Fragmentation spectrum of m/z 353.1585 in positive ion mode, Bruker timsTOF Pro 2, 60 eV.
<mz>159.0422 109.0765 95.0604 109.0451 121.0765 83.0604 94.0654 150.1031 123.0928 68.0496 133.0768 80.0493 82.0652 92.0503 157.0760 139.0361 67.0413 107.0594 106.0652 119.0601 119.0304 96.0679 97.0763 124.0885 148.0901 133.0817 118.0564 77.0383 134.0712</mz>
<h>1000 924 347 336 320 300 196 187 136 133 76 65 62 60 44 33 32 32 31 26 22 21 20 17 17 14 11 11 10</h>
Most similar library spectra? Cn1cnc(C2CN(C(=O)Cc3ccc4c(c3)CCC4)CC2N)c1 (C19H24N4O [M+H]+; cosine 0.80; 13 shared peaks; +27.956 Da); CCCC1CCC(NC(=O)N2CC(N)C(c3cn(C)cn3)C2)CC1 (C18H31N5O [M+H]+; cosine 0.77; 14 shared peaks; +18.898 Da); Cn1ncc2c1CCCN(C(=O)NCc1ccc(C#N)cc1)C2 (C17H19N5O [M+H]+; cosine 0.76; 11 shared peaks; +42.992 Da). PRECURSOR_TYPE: [M+H]+. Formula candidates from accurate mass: C17H19F3N4O (+0.4 ppm), C13H21N8O2P (-3.6 ppm), C19H28O2S2 (-5.2 ppm), C11H22ClFN8O2 (-7.4 ppm); 61 CHNOPSFCl formulas within 10 ppm. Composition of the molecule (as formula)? C17H19F3N4O. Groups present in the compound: amide; primary amine; benzene ring; pyrrolidine; imidazole; trifluoromethyl. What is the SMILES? Cn1cnc(C2CN(C(=O)Cc3ccccc3C(F)(F)F)CC2N)c1.
